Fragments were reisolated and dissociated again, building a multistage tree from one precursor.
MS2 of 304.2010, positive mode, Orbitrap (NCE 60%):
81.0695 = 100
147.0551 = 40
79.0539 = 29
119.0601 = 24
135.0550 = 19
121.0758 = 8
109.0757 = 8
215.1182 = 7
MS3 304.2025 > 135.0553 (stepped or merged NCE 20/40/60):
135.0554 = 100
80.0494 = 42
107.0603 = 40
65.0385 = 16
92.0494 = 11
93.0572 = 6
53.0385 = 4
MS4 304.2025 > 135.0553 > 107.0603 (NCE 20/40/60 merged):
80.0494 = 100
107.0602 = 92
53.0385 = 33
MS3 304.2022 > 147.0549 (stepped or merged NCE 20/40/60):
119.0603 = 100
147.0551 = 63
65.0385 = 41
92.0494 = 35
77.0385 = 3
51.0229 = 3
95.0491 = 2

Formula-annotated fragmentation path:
C17H26N3O2+ -(C10H19NO)-> C7H7N2O+ -(CO)-> C6H7N2+
C17H26N3O2+ -(C9H19NO)-> C8H7N2O+
1. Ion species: [M+H]+
2. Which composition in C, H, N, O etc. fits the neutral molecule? C17H25N3O2
3. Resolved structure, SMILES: CC(O)CCNC(=O)Nc1ccccc1N1CC2CCC1C2
